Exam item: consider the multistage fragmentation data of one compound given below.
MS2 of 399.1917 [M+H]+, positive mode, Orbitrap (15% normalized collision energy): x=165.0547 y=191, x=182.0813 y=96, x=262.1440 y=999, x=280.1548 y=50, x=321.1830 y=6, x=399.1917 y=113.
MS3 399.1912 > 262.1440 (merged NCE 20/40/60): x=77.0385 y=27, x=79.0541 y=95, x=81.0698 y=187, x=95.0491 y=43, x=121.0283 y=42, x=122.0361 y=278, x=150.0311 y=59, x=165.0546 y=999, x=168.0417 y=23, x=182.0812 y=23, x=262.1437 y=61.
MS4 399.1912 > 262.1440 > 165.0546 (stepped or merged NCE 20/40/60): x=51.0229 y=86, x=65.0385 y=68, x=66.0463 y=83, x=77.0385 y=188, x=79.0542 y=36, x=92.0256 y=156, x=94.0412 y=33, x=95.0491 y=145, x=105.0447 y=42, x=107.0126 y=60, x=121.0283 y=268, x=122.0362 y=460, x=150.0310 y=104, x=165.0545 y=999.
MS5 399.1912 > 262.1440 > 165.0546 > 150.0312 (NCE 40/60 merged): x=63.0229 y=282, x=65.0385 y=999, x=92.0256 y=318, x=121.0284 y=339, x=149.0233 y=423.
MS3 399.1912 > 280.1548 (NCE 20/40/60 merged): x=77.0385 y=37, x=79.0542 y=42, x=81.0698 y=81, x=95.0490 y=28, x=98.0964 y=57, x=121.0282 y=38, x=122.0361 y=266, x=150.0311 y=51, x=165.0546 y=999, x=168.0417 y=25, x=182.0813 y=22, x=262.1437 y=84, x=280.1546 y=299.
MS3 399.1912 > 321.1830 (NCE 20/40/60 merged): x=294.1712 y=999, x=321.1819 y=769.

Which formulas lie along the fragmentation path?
C22H27N2O5+ -(C7H7NO2)-> C15H20NO3+ -(C6H11N)-> C9H9O3+ -(CH3)-> C8H6O3+
C22H27N2O5+ -(C7H5NO)-> C15H22NO4+
{"formula": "C22H26N2O5", "smiles": "COc1cccc(C(=O)NC2CCCC(OC(=O)Nc3ccccc3)C2)c1OC"}
